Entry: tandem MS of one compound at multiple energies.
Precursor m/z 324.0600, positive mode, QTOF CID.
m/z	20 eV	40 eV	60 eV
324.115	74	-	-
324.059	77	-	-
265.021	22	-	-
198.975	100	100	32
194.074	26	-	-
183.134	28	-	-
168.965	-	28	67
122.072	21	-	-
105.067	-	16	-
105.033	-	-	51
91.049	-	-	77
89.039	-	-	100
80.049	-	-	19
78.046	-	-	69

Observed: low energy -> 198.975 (C8H8BrO+) base peak; high energy -> 89.039 (C7H5+) base peak.
adduct	[M+H-H2O]+
fragments	198.975 C8H8BrO+; 168.965 C7H6Br+; 122.072 C8H10O+; 105.033 C7H5O+; 89.039 C7H5+; 80.049 C5H6N+; 78.046 C6H6+
formula	C15H20BrNO3
smiles	COc1cc(Br)cc(CNC(=O)CC2(O)CCCC2)c1
